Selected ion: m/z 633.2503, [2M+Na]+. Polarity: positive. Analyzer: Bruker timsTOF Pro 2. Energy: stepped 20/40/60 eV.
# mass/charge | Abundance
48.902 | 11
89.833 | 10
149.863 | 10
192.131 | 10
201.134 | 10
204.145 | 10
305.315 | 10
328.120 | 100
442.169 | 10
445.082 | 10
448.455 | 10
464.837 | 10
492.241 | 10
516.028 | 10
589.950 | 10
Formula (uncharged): C14H19N5OS. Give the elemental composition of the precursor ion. C28H38N10NaO2S2+.
